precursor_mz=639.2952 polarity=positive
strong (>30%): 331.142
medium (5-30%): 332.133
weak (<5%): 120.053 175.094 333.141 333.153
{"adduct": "[2M+Na]+", "formula": "C19H20N2O2", "fragments": "331.142 C19H20N2NaO2+", "rdbe": "11", "instrument": "Bruker timsTOF Pro 2", "collision_energy": "40 eV", "ccs": "252.3"}
